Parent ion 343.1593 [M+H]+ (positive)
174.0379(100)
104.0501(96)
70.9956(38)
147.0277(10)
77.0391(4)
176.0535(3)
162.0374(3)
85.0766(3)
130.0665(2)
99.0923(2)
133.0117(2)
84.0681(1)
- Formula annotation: C18H22N4OS
- Top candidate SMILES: O=C(NC1CC1)N1CCN(Cc2csc(-c3ccccc3)n2)CC1
- Exam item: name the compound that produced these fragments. N-cyclopropyl-4-[(2-phenyl-1,3-thiazol-4-yl)methyl]piperazine-1-carboxamide
- Instrument: Bruker timsTOF Pro 2
- CE: 60 eV
- CCS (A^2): 184.0
